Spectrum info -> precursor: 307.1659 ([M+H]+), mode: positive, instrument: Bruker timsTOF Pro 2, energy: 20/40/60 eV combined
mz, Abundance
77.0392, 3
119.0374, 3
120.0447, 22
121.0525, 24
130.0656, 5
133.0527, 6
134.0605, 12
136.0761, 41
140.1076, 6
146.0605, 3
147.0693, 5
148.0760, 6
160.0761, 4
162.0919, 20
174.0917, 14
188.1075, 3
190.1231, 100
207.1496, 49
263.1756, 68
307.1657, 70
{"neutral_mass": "306.1580", "formula": "C16H22N2O4", "neutral_losses": "CO2 (carbon dioxide) to 263.1756", "groups": "carboxylic acid; amide; methoxy; aniline nitrogen; benzene ring; piperidine", "smiles": "COc1ccccc1N1CCC(NC(=O)C(C)C(=O)O)CC1", "name": "2-{[1-(2-methoxyphenyl)piperidin-4-yl]carbamoyl}-2-methylacetic acid"}
